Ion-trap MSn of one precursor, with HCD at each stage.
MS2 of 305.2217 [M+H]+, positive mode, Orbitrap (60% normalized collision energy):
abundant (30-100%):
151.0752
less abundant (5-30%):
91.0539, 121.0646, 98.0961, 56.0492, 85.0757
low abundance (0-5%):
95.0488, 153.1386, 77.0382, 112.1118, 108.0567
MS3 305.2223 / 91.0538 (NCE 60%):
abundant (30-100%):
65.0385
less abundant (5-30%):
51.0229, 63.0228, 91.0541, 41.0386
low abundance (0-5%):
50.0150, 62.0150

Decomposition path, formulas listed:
C18H29N2O2+, minus C11H22N2O2 gives C7H7+
Molecular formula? C18H28N2O2
Identify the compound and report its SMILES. COc1cc(CN2CCN(C3CCCC3)CC2)cc(OC)c1
